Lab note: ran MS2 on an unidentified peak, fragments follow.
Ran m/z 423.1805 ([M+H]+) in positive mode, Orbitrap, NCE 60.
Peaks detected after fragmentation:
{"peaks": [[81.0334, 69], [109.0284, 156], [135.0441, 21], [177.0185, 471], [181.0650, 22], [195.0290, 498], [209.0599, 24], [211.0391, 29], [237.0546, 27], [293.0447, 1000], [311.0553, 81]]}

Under [M+H]+, neutral M equals 423.1805 - 1.0073 = 422.1732 Da.
Candidates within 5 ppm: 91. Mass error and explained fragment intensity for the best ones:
C16H28FN4O6P +0.4 ppm, 97%
C16H28F2N6OS2 -0.4 ppm, 90%
C25H26O6 +0.7 ppm, 100%
C14H30F3N4O3PS +0.9 ppm, 89%
C23H28F2O3S +1.2 ppm, 100%
Coverage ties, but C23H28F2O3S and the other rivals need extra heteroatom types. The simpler C25H26O6 is right (+0.7 ppm; RDBE 13).
Reading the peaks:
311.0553 C17H11O6+, loss of C8H16
293.0447 C17H9O5+, loss of C8H18O
109.0284 C6H5O2+, loss of C19H22O4
81.0334 C5H5O+, loss of C20H22O5
Structural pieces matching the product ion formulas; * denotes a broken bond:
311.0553 *Cc1c(O)c(C*)c2occ(-c3ccc(O)cc3O)c(=O)c2c1O
109.0284 *c1ccc(O)cc1O
Any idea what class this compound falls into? Isoflavans
Natural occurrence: Erythrina sigmoidea, Erythrina senegalensis, Erythrina vogelii, Erythrina burttii
The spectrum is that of 8-prenylluteone, C25H26O6, SMILES CC(C)=CCc1c(O)c(CC=C(C)C)c2occ(-c3ccc(O)cc3O)c(=O)c2c1O.
